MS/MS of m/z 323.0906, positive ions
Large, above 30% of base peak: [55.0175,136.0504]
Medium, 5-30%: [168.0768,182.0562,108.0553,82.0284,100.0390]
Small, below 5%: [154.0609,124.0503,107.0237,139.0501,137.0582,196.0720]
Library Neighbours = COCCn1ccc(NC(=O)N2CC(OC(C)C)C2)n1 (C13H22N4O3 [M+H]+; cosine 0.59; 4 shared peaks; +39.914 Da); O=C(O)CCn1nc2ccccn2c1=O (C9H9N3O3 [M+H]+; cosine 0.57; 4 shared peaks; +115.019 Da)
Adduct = [M+H]+
Candidate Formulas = C14H15ClN4O3 (+0.2 ppm), C11H18N2O7S (-0.5 ppm), C9H18ClF3N4OS (-2.7 ppm); 43 CHNOPSFCl formulas within 5 ppm
Formula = C14H15ClN4O3
Fragments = 182.0562 C7H8N3O3+, 168.0768 C7H10N3O2+, 136.0504 C6H6N3O+
Smiles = COCc1cc(=O)n(CC(=O)Nc2ccc(Cl)cc2)c(N)n1
Name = 2-[2-AMINO-4-(METHOXYMETHYL)-6-OXO-1,6-DIHYDROPYRIMIDIN-1-YL]-N-(4-CHLOROPHENYL)ACETAMIDE
Instrument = Orbitrap ID-X
Collision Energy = NCE 60%
